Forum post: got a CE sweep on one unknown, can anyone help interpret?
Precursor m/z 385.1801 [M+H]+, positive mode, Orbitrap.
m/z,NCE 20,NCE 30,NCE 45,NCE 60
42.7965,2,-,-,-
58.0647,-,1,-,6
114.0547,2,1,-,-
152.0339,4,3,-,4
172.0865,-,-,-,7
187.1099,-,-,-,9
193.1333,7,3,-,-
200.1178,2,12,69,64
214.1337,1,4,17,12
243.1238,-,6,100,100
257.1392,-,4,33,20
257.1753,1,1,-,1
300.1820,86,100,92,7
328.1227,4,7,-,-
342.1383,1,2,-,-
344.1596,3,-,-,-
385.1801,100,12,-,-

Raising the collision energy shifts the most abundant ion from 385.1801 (C19H25N6OS+) to 243.1238 (C13H15N4O+).
- Which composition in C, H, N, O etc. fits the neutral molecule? C19H24N6OS
- 2D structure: CN1CC(c2ccnc(N3CCCC3)n2)C2(C1)CN(C(=O)c1nccs1)C2
